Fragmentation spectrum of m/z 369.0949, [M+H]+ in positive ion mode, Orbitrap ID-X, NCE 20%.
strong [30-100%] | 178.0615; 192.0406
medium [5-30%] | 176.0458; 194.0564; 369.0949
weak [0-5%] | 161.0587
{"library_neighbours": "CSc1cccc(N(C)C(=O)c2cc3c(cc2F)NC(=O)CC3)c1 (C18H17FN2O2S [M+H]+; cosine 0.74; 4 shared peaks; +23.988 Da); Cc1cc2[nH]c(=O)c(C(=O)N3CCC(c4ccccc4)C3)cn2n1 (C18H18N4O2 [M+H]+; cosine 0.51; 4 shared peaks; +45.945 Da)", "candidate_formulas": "C16H12N6O5 (+1.9 ppm), C14H17FN6OS2 (-3.5 ppm), C12H16F3N4O4P (+4.1 ppm); 75 CHNOPSFCl formulas within 5 ppm", "formula": "C16H12N6O5", "smiles": "O=[N+]([O-])c1ccc2nc(COCc3nc4ccc([N+](=O)[O-])cc4[nH]3)[nH]c2c1"}
